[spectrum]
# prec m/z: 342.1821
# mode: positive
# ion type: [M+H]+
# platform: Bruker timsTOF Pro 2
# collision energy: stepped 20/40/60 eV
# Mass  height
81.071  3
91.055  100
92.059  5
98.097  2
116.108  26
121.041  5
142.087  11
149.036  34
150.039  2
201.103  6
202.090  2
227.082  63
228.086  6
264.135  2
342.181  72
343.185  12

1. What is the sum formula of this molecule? C19H23N3O3
2. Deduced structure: c1ccc(COc2cc(NC(=O)N3CC(C)C(CO)C3)ccn2)cc1
